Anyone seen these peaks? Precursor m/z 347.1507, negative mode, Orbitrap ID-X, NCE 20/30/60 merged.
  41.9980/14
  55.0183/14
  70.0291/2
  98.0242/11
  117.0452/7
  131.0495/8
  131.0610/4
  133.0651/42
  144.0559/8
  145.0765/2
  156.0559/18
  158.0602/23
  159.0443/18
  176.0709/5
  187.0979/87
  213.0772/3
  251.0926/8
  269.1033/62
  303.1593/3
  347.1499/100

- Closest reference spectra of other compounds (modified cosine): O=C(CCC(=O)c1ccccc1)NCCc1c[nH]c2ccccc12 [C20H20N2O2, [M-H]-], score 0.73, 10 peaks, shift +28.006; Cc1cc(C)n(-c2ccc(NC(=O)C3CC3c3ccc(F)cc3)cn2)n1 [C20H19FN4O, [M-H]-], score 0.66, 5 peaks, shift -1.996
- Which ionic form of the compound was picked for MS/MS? [M-H]-
- What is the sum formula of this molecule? C20H20N4O2
- Major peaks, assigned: 269.1033 C14H13N4O2-; 187.0979 C10H11N4-; 159.0443 C10H7O2-; 158.0602 C10H8NO-; 156.0559 C9H6N3-; 133.0651 C9H9O-; 55.0183 C3H3O-; 41.9980 CNO-
- Structure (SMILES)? Cn1cc(-c2ncccc2CNC(=O)CCC(=O)c2ccccc2)cn1
